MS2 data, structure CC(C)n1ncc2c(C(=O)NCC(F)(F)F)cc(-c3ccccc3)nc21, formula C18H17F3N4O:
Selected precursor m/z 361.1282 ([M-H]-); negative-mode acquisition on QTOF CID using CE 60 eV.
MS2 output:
m/z 76.0010=23.2 [C2F2N-] / 83.0621=25.7 / 89.0163=13.3 / 103.9956=38.6 [C3F2NO-] / 116.0253=21.4 / 164.0507=19.4 / 165.0576=18.8 / 167.0614=12.2 / 168.0825=13.1 / 192.0573=89.4 / 193.0711=100.0 / 194.0808=95.7 / 220.0881=12.2 [C14H10N3-] / 230.0601=15.1 / 236.1177=9.2 [C15H14N3-] / 250.0665=21.6.
